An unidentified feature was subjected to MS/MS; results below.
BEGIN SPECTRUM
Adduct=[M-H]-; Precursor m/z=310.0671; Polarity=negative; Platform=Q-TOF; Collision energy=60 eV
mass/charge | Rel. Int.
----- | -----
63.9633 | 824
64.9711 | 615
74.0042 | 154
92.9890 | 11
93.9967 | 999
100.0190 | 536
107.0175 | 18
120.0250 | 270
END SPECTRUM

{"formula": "C13H14FN3O3S", "smiles": "CNS(=O)(=O)C1CCN(C(=O)c2ccc(F)c(C#N)c2)C1"}
